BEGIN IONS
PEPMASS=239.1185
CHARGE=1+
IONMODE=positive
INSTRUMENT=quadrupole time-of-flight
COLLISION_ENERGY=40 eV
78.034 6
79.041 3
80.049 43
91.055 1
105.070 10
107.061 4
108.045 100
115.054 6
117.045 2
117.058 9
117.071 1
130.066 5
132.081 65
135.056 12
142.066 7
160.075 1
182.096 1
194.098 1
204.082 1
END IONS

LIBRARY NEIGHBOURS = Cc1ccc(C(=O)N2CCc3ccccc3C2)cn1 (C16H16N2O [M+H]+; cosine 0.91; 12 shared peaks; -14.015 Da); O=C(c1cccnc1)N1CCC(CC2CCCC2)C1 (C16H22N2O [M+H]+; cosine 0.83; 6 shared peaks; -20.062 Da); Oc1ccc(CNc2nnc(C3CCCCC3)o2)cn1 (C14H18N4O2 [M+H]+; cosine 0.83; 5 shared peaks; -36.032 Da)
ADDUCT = [M+H]+
FORMULA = C15H14N2O
PRECURSOR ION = C15H15N2O+
SMILES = O=C(c1cccnc1)N1CCc2ccccc2C1
